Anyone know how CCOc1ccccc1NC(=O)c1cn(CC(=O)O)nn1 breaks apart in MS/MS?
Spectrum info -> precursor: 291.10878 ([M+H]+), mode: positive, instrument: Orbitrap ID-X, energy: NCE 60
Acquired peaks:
peak_mz 189.06573; RelativeIntensity 26 / peak_mz 161.07082; RelativeIntensity 58 / peak_mz 160.06293; RelativeIntensity 100 / peak_mz 159.05504; RelativeIntensity 18 / peak_mz 147.05512; RelativeIntensity 21 / peak_mz 134.05989; RelativeIntensity 32 / peak_mz 133.07587; RelativeIntensity 30 / peak_mz 133.05202; RelativeIntensity 34 / peak_mz 132.06801; RelativeIntensity 40 / peak_mz 132.04425; RelativeIntensity 29 / peak_mz 120.04424; RelativeIntensity 62 / peak_mz 110.05993; RelativeIntensity 15 / peak_mz 106.06493; RelativeIntensity 34 / peak_mz 70.02859; RelativeIntensity 26 / peak_mz 65.03845; RelativeIntensity 20 / peak_mz 42.03381; RelativeIntensity 19
